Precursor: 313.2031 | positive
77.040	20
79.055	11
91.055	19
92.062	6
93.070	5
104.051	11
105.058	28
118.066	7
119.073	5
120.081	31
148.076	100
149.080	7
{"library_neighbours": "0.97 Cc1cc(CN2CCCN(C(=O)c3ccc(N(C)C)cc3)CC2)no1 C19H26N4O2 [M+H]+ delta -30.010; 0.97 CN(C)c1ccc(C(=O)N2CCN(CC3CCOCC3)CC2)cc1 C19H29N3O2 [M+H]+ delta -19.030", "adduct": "[M+H]+", "neutral_mass": "312.1950", "formula": "C18H24N4O", "fragments": "148.076 C9H10NO+; 120.081 C8H10N+; 105.058 C7H7N+", "smiles": "c1(N(C)C)ccc(C(=O)N2CCCC(c3nccn3C)C2)cc1", "name": "N,N-dimethyl-4-[3-(1-methyl-1H-imidazol-2-yl)piperidine-1-carbonyl]aniline", "instrument": "Bruker timsTOF Pro 2", "collision_energy": "60 eV", "ccs": "177.5"}
